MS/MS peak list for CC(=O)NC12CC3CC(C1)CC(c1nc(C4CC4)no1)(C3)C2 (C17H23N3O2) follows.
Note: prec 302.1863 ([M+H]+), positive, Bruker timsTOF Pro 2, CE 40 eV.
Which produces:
150.128 100.0 C10H16N+
192.139 18.2 C12H18NO+
94.065 16.8
93.070 15.9
136.076 15.8 C8H10NO+
133.101 10.9 C10H13+
243.150 7.7 C15H19N2O+
105.070 3.1
CCS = 175.6
